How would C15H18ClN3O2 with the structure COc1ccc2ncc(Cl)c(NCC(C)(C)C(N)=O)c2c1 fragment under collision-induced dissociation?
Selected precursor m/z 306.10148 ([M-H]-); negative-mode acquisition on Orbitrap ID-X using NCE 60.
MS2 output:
**Dominant, 30-100%** 192.00870 86.06052 [C4H8NO-]
**Intermediate, 5-30%** 41.99806 [CNO-]
